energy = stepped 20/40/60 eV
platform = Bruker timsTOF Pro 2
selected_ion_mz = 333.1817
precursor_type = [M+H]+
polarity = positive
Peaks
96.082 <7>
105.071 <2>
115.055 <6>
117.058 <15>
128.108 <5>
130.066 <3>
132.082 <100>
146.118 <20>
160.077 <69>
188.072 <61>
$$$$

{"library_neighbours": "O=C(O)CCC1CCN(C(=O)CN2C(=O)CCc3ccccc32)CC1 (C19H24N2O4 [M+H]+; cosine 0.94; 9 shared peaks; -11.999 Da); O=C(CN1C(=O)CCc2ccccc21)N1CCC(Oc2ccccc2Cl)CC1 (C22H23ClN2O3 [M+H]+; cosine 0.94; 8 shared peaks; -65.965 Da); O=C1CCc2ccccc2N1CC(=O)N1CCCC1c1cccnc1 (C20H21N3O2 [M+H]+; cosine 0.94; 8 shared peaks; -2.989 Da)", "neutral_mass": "332.1736", "candidate_formulas": "C18H24N2O4 (+2.5 ppm), C12H26F2N2O6 (-4.4 ppm), C19H25FN2S (+6.5 ppm), C16H23F3N2O2 (+9.8 ppm), C14H26FN4O2P (-10.0 ppm); 36 CHNOPSFCl formulas within 10 ppm", "formula": "C18H24N2O4", "smiles": "C1CC(=O)N(CC(=O)N2CCC(O)(COC)CC2)c2ccccc21"}
